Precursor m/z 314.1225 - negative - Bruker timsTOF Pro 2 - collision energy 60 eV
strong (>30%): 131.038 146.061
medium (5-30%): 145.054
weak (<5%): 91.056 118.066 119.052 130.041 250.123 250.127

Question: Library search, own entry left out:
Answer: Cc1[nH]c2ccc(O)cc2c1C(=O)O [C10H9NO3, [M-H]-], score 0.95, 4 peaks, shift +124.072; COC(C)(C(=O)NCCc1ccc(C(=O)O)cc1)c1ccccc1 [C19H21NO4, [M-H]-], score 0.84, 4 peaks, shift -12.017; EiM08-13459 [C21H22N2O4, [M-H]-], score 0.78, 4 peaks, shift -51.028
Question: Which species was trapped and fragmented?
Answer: [M-H]-
Question: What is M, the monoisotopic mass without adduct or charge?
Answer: 315.1293
Question: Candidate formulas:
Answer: C18H21NO2S (+1.5 ppm), C15H20ClF2N3 (-5.1 ppm), C11H21F3N3O2P (-8.2 ppm), C16H20F3NS (+9.3 ppm); 41 CHNOPSFCl formulas within 10 ppm
Question: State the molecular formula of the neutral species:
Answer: C18H21NO2S
Question: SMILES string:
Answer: Cc1ccc(CC(=O)Nc2cccc(CS(C)=O)c2C)cc1
